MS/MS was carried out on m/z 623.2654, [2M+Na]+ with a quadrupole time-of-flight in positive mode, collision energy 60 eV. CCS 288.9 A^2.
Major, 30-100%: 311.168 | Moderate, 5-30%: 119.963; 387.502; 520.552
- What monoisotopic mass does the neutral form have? 300.1386
- Candidate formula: C16H17FN4O
- Which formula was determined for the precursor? C32H34F2N8NaO2+
